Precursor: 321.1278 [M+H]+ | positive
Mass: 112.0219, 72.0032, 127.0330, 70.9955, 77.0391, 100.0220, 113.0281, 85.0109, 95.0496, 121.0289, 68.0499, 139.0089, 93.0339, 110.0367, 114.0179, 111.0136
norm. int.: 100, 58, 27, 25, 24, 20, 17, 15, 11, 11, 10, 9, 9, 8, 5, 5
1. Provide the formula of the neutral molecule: C16H20N2O3S
2. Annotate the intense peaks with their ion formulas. 127.0330 C5H7N2S+, 112.0219 C5H6NS+, 77.0391 C6H5+
3. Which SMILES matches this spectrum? CCCOc1ccccc1OCC(=O)NCc1nc(C)cs1
4. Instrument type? Bruker timsTOF Pro 2
5. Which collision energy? 60 eV
6. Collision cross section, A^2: 174.9
